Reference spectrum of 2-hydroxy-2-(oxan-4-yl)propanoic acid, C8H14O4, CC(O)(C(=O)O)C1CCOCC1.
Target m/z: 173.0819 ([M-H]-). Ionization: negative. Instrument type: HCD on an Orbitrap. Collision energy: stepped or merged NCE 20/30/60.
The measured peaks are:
large, 30-100%: 127.0761 [C7H11O2-],173.0815 [C8H13O4-]
medium, 5-30%: 59.0134 [C2H3O2-],97.0655 [C6H9O-]
small, 0-5%: 41.0028 [C2HO-],155.0710 [C8H11O3-]
